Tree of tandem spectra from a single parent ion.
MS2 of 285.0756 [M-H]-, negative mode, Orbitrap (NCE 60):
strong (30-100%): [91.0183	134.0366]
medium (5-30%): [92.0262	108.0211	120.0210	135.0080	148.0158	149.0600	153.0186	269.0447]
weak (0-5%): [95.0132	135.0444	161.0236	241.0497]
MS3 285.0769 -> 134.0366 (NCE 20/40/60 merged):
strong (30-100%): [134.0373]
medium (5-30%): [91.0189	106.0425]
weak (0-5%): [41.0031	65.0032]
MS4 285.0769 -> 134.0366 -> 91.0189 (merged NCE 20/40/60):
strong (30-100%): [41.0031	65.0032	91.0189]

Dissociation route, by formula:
C16H13O5- -(C8H7O3)-> C8H6O2- -(C2H3O)-> C6H3O-
formula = C16H14O5
class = Linear 1,3-diarylpropanoids
name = Homobutein
smiles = c1cc(O)c(OC)cc1C=CC(=O)c1ccc(O)cc1O
